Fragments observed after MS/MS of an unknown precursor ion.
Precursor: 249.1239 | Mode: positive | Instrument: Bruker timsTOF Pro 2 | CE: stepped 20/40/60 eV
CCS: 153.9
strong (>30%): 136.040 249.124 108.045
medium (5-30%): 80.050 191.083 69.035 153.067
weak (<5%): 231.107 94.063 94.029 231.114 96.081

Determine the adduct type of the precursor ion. [M+H-H2O]+. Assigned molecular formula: C13H18N2O4. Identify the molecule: 1-(5-cyclopropyl-1,3-oxazole-4-carbonyl)-5-(hydroxymethyl)-5-methylpyrrolidin-3-ol. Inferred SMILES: CC1(CO)CC(O)CN1C(=O)c1ncoc1C1CC1.
